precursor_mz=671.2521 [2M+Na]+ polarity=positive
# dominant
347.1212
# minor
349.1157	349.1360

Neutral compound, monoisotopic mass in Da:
324.1308
Chemical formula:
C16H21FN2O2S
Which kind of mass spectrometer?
Bruker timsTOF Pro 2
Energy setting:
20 eV
CCS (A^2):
252.8
